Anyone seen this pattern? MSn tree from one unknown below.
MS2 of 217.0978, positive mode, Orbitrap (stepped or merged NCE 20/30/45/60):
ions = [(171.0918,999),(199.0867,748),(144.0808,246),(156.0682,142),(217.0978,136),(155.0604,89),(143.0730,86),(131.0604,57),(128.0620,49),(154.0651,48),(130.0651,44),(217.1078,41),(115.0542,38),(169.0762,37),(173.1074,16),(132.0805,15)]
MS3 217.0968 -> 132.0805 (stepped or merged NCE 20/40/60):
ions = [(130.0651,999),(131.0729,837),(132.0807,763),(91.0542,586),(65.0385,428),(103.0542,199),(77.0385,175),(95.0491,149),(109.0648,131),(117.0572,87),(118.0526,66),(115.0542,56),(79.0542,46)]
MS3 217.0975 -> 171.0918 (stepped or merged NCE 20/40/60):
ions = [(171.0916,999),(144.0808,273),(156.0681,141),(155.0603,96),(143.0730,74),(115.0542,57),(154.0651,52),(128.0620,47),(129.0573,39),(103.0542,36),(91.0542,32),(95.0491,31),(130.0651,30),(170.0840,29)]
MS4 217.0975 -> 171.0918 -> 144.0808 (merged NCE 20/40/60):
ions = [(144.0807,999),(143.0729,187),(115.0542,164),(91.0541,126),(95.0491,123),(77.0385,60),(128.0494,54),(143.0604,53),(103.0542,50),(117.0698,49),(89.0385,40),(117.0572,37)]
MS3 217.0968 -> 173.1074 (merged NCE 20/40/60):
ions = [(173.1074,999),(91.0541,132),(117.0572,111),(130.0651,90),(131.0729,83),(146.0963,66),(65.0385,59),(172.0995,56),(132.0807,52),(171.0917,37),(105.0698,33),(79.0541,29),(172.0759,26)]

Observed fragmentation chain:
C12H13N2O2+ -(CH2O2)-> C11H11N2+ -(CHN)-> C10H10N+
C12H13N2O2+ -(CO2)-> C11H13N2+
- Anyone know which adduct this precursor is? [M+H]+
- From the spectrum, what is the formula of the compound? C12H12N2O2
- Propose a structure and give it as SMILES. Cn1nc(C2CC2C(=O)O)c2ccccc21
